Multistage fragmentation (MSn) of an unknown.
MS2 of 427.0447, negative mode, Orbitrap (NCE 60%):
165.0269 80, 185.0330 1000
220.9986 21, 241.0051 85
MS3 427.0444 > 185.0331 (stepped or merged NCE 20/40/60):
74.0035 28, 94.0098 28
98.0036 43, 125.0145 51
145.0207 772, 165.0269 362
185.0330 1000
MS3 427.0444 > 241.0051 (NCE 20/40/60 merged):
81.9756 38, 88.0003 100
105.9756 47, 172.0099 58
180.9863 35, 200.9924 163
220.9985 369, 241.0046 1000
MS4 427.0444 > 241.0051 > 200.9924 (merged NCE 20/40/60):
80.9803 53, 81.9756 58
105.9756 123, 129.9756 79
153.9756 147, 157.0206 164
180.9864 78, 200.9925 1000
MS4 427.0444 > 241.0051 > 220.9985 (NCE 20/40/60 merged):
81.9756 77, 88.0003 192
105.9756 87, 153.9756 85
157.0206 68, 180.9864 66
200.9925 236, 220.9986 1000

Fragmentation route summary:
C18H9F6N4S- -(C10H5F3N2S)-> C8H4F3N2-
C18H9F6N4S- -(C8H5F3N2)-> C10H4F3N2S- -(F2H2)-> C10H2FN2S-
C18H9F6N4S- -(C8H5F3N2)-> C10H4F3N2S- -(FH)-> C10H3F2N2S-
1. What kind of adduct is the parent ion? [M-H]-
2. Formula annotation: C18H10F6N4S
3. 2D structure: FC(F)(F)c1ccc(Nc2nc(-c3c(C(F)(F)F)nc4ccccn34)cs2)cc1
4. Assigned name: Antitumor Compound 1
